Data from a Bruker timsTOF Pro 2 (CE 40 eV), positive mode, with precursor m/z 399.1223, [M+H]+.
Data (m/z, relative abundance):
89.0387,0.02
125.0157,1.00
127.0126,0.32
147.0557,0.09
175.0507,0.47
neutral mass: 398.1146
formula: C20H19ClN4O3
groups: amide, lactam, benzene ring, piperazine, imidazole, aryl chloride
smiles: Cn1c(=O)[nH]c2ccc(C(=O)N3CCN(Cc4ccc(Cl)cc4)C(=O)C3)cc21
